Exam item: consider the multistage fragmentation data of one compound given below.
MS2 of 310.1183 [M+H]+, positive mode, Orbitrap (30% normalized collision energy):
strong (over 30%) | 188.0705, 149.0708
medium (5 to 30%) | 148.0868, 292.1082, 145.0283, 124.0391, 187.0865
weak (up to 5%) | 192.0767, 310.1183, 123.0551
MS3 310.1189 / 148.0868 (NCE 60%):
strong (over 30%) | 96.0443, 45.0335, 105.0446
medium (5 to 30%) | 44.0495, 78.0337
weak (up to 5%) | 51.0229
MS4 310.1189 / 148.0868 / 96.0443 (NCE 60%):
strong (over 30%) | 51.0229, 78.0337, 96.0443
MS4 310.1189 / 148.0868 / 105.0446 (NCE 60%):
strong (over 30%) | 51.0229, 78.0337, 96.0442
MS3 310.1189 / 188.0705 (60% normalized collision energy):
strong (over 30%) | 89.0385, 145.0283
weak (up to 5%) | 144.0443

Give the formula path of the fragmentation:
C17H16N3O3+, minus C9H6O3 gives C8H10N3+, minus C2H5N gives C6H5N2+
C17H16N3O3+, minus C6H6N2O gives C11H10NO2+
FORMULA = C17H15N3O3
SMILES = O=C(NCCNC(=O)c1cc2ccccc2o1)c1ccccn1
